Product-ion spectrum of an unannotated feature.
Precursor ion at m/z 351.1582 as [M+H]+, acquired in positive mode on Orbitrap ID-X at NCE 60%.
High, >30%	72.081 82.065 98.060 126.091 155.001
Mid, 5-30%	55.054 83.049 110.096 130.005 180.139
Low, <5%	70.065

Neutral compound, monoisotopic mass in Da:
350.1510
Diagnostic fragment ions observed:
70.065 = pyrrolinium (proline/pyrrolidine immonium)
Neutral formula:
C17H23ClN4O2
DBE:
8
Substructure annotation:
amide; urea; pyridine; piperidine; pyrrolidine; aryl chloride
Proposed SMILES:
O=C(CC1CCN(C(=O)Nc2cc(Cl)ccn2)CC1)N1CCCC1
